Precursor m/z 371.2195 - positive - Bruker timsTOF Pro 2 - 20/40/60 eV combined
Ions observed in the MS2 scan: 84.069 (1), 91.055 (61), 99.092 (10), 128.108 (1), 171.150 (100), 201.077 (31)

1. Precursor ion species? [M+H]+
2. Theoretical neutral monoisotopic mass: 370.2117
3. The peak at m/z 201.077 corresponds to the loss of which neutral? C9H18N2O
4. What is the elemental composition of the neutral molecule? C19H26N6O2
5. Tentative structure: O=C(Nc1cn(Cc2ccccc2)nn1)N1CCN(CC2CCOC2)CC1
